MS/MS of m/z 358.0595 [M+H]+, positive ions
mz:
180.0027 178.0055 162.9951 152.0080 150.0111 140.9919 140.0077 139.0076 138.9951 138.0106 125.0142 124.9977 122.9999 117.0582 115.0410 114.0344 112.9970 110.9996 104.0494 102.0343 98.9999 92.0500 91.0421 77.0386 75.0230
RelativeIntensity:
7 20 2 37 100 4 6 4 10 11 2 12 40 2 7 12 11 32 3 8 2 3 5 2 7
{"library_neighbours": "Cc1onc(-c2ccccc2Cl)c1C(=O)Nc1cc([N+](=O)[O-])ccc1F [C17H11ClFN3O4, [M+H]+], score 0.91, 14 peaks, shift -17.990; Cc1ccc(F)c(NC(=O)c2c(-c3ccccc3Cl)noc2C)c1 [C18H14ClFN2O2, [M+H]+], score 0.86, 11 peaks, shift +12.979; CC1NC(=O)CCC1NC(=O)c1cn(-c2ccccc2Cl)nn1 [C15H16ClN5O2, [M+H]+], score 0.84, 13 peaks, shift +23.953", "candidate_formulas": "C17H12ClN3O4 (+1.7 ppm), C18H8ClN7 (-2.1 ppm), C11H18F2N3O2PS2 (-6.7 ppm), C14H22Cl2FNS2 (-9.1 ppm), C10H19Cl2F2NO6 (-9.9 ppm); 130 CHNOPSFCl formulas within 10 ppm", "formula": "C17H12ClN3O4", "groups": "amide, nitro, benzene ring, aryl chloride", "smiles": "Cc1onc(-c2ccccc2Cl)c1C(=O)Nc1ccccc1[N+](=O)[O-]", "name": "3-(2-chlorophenyl)-5-methyl-N-(2-nitrophenyl)-1,2-oxazole-4-carboxamide", "instrument": "Bruker timsTOF Pro 2", "collision_energy": "60 eV", "ccs": "174.8"}
